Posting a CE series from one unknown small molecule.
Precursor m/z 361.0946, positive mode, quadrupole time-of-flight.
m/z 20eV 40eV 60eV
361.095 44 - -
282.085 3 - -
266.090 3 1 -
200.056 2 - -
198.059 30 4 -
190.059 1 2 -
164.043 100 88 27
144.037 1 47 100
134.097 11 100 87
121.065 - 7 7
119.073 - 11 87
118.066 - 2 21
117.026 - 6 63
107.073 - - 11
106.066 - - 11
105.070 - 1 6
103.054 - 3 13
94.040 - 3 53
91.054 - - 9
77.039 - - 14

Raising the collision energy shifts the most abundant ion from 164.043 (C5H5F3N3+) to 144.037 (C5H4F2N3+).
Adduct: [M+H]+
Fragments: 198.059 C9H12NO2S+; 164.043 C5H5F3N3+; 144.037 C5H4F2N3+; 118.066 C8H8N+; 103.054 C8H7+; 94.040 C4H4N3+; 77.039 C6H5+
Formula: C14H15F3N4O2S
Smiles: CNS(=O)(=O)c1ccc(C(C)Nc2nccc(C(F)(F)F)n2)cc1
